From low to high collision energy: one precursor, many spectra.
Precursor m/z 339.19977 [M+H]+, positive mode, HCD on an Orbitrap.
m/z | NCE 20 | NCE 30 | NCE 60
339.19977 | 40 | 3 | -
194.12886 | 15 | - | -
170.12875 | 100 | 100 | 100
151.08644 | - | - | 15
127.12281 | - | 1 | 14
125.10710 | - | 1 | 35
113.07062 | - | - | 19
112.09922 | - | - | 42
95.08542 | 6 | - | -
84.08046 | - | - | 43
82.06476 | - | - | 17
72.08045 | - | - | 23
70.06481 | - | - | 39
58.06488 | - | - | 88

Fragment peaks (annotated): 194.12886 C10H16N3O+; 170.12875 C8H16N3O+; 151.08644 C8H11N2O+; 127.12281 C7H15N2+; 125.10710 C7H13N2+; 113.07062 C5H9N2O+; 112.09922 C6H12N2+; 84.08046 C5H10N+
Which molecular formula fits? C14H25F3N4O2
What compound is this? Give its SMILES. CN1CCN(C)C(CNC(=O)N2CCC(O)(C(F)(F)F)CC2)C1
